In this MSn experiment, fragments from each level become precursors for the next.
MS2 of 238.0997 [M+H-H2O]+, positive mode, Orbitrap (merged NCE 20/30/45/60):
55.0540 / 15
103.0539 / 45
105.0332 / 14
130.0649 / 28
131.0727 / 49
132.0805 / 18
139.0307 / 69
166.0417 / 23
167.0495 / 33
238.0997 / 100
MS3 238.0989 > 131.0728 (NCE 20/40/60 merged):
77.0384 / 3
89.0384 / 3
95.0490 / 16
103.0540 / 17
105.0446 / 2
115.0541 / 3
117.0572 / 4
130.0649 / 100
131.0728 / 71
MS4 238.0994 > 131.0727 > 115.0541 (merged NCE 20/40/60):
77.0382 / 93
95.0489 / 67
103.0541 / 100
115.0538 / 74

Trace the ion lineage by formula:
C13H17ClNO+ -(C4H8ClO)-> C9H9N+ -(H2N)-> C9H7+
1. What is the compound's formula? C13H18ClNO2
2. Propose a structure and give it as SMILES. CC1NC(C)(C)COC1(O)c1cccc(Cl)c1
3. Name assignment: Radafaxine
